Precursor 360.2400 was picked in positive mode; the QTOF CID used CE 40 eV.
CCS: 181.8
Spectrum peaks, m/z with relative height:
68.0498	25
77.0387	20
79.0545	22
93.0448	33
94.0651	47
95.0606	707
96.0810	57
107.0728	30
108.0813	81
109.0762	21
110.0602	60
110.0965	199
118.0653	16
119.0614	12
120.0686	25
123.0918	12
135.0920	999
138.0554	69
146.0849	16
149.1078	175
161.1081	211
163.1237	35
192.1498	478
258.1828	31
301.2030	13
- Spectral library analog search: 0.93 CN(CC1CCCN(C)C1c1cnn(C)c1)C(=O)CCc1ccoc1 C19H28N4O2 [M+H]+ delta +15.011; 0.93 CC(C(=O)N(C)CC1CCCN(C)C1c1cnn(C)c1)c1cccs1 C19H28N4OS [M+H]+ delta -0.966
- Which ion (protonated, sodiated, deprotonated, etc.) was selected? [M+H]+
- Formula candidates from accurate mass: C11H31ClFN9O (+0.9 ppm), C16H30FN5O3 (-1.5 ppm), C19H29N5O2 (+1.7 ppm), C16H33ClF3N3 (+3.4 ppm), C11H30FN7O5 (+9.7 ppm); 20 CHNOPSFCl formulas within 10 ppm
- What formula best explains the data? C19H29N5O2
- Formula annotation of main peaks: 192.1498 C11H18N3+, 161.1081 C10H13N2+, 149.1078 C9H13N2+, 138.0554 C7H8NO2+, 135.0920 C8H11N2+, 110.0965 C7H12N+, 108.0813 C7H10N+, 95.0606 C5H7N2+
- Groups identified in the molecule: amide; tertiary amine; piperidine; pyrazole
- Which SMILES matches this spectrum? Cc1noc(C)c1CC(=O)N(C)CC1CCCN(C)C1c1cnn(C)c1
